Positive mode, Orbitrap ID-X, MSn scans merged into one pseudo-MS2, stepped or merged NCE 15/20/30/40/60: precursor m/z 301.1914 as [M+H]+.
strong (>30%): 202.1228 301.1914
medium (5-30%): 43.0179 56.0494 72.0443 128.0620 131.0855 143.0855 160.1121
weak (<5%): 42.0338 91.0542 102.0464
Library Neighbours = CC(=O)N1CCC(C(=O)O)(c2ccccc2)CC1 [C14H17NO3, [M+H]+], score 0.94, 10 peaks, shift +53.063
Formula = C18H24N2O2
Precursor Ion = C18H25N2O2+
Fragments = 202.1228 C13H16NO+, 160.1121 C11H14N+, 143.0855 C11H11+, 131.0855 C10H11+, 128.0620 C10H8+, 72.0443 C3H6NO+, 56.0494 C3H6N+, 43.0179 C2H3O+
Smiles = C1CCC1NC(=O)C1(c2ccccc2)CCN(C(C)=O)CC1
